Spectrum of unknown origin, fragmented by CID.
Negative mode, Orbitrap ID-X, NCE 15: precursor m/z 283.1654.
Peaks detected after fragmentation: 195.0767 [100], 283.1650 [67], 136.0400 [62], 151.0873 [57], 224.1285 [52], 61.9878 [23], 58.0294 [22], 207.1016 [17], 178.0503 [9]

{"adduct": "[M-H]-", "neutral_mass": "284.1736", "precursor_ion": "C14H23N2O4-", "fragments": "195.0767 C9H11N2O3-; 151.0873 C8H11N2O-; 136.0400 C7H6NO2-", "formula": "C14H24N2O4", "rdbe": "4", "class": "Organic acids and derivatives > Carboxylic acids and derivatives > Amino acids, peptides, and analogues", "groups": "carboxylic acid; amide; primary amine", "smiles": "CCC(CC)OC1C=C(C(=O)O)CC(N)C1NC(C)=O", "name": "Oseltamivir acid"}
